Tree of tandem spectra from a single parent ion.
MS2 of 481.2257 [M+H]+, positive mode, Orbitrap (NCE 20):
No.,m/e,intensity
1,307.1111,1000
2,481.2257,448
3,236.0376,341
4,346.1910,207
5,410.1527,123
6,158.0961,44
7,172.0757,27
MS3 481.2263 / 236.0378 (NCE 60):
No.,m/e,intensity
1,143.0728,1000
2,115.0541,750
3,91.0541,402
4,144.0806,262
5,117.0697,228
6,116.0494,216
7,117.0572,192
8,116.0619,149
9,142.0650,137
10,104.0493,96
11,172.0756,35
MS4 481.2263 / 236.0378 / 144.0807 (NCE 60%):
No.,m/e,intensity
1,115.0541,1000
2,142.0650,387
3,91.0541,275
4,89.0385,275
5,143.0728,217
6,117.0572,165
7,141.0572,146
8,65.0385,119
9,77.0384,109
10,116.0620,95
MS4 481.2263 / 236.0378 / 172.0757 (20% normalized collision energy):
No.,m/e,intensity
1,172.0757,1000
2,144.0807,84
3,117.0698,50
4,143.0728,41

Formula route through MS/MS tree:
C26H33N4O3S+, minus C15H23N3 gives C11H10NO3S+, minus CO3S gives C10H10N+
C26H33N4O3S+, minus C15H23N3 gives C11H10NO3S+, minus O2S gives C11H10NO+
Candidate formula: C26H32N4O3S. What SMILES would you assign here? Cc1ccc2[nH]cc(CCNC(=O)c3ccc(N4CCCC4)c(S(=O)(=O)N4CCCC4)c3)c2c1. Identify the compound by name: N-[2-(5-METHYL-1H-INDOL-3-YL)ETHYL]-4-(PYRROLIDIN-1-YL)-3-(PYRROLIDINE-1-SULFONYL)BENZAMIDE.
